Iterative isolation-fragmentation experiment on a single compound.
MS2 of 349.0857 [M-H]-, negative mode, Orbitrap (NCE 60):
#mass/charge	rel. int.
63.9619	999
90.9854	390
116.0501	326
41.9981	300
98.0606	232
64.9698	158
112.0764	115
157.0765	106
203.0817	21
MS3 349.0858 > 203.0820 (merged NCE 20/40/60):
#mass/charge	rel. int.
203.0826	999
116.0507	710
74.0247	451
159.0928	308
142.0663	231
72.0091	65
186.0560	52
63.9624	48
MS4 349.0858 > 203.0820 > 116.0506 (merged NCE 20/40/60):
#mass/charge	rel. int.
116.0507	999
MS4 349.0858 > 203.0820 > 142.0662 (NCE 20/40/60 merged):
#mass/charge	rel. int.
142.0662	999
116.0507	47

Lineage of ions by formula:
C16H17N2O5S- -(C5H6O3S)-> C11H11N2O2- -(C3H5NO2)-> C8H6N-
C16H17N2O5S- -(C5H6O3S)-> C11H11N2O2- -(CH3NO2)-> C10H8N-
{"formula": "C16H18N2O5S", "smiles": "c1ccc2c(CC(NC(=O)C3CCS(=O)(=O)C3)C(=O)O)c[nH]c2c1"}
